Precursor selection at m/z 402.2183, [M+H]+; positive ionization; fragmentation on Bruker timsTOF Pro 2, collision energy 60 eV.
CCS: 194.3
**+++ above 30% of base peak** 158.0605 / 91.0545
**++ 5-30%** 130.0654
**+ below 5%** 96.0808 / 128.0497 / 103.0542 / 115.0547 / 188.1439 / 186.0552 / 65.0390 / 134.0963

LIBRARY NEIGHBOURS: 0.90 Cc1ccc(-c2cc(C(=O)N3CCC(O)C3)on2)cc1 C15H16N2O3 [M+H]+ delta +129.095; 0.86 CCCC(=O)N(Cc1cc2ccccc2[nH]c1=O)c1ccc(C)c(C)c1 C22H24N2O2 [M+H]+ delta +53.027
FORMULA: C25H27N3O2
PRECURSOR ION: C25H28N3O2+
FRAGMENTS: 158.0605 C10H8NO+; 130.0654 C9H8N+; 91.0545 C7H7+
GROUPS: amide; tertiary amine; benzene ring; pyridine; pyrrolidine
SMILES: C1CC2(CCN(C(=O)Cc3cc4ccccc4[nH]c3=O)C2)CN1Cc1ccccc1
